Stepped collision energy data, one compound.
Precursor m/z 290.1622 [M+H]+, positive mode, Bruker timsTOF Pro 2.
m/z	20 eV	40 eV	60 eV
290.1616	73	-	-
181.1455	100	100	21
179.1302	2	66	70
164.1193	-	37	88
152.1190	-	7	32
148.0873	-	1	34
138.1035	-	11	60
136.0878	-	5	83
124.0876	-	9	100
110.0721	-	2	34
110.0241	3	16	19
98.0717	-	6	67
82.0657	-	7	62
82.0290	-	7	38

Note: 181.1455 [C9H17N4+] is the top peak at low CE, replaced by 124.0876 [C6H10N3+] once the energy is high.
Assign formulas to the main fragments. 181.1455 C9H17N4+, 179.1302 C9H15N4+, 164.1193 C9H14N3+, 152.1190 C8H14N3+, 148.0873 C8H10N3+, 138.1035 C7H12N3+, 136.0878 C7H10N3+, 124.0876 C6H10N3+. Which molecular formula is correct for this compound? C14H19N5O2. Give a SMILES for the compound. CCc1nc(C2CCN(C(=O)Cc3ccon3)CC2)n[nH]1. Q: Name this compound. 1-[4-(5-ethyl-1H-1,2,4-triazol-3-yl)piperidin-1-yl]-2-(1,2-oxazol-3-yl)ethan-1-one.
